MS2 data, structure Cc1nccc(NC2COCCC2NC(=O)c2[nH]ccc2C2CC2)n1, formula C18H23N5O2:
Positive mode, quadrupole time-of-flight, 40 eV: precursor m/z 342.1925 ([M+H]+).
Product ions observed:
strong (>30%): 192.1138 [C10H14N3O+] 209.1404 [C10H17N4O+]
medium (5-30%): 106.0656 [C7H8N+] 110.0717 [C5H8N3+] 122.0721 [C6H8N3+] 162.1035 [C9H12N3+] 164.0825 [C8H10N3O+] 168.1137 [C8H14N3O+] 235.1197 [C11H15N4O2+]
weak (<5%): 83.0499 [C5H7O+] 100.0762 [C5H10NO+] 136.0877 [C7H10N3+]
Ion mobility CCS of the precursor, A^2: 185.7
